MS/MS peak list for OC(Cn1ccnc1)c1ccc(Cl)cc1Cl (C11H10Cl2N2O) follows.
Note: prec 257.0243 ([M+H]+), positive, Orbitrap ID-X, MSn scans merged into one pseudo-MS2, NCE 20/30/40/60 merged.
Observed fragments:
INTENSE, above 30% of base peak: 69.0444 [C3H5N2+] 257.0242 [C11H11Cl2N2O+]
MODERATE, 5-30%: 125.0150 [C7H6Cl+] 136.0072 [C8H5Cl+] 188.9867 [C8H7Cl2O+]
FAINT, below 5%: 42.0337 43.0177 [C2H3O+] 153.0099 [C8H6ClO+] 170.9762 [C8H5Cl2+]
